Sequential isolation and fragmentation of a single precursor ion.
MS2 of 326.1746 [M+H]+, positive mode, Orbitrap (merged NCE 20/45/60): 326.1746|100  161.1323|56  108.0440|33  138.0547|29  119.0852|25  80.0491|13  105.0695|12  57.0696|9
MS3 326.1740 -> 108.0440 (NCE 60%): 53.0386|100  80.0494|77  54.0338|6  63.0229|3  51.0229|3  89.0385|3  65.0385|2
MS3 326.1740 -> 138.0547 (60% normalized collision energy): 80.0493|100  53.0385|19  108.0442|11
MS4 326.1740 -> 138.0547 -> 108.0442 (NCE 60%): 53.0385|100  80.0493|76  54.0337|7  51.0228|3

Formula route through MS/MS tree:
C20H24NO3+ -(C14H18O2)-> C6H6NO+
C20H24NO3+ -(C13H16O)-> C7H8NO2+ -(CH2O)-> C6H6NO+
Question: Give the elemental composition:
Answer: C20H23NO3
Question: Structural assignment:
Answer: CC(C)Cc1ccc(C(C)C(=O)Nc2ccc3c(c2)OCO3)cc1
